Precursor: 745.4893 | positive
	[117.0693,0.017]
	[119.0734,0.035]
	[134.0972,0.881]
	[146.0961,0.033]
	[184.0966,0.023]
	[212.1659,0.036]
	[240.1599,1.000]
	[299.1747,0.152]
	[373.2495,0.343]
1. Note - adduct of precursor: [2M+H]+
2. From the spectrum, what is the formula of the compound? C22H32N2O3
3. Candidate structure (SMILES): CCc1ccccc1N1CC(C(=O)N2CCC(OCC(C)C)CC2)CC1=O
4. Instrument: Bruker timsTOF Pro 2
5. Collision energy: 60 eV
6. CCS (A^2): 287.0
